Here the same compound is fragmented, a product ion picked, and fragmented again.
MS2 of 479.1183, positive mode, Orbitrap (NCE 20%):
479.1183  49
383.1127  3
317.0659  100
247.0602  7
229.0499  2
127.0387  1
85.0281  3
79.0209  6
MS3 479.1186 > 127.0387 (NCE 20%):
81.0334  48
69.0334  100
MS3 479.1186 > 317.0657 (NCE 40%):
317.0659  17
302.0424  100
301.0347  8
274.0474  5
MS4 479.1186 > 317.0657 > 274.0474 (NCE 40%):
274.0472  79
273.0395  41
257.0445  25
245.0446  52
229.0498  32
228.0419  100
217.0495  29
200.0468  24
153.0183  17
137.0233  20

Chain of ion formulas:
C22H23O12+ -(C16H16O9)-> C6H7O3+
C22H23O12+ -(C6H10O5)-> C16H13O7+ -(C2H3O)-> C14H10O6+
Question: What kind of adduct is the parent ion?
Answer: [M+H]+
Question: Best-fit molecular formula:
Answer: C22H22O12
Question: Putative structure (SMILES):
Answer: C1(O)C(Oc2cc(-c3oc4cc(O)cc(O)c4c(=O)c3OC)ccc2O)OC(CO)C(O)C1O
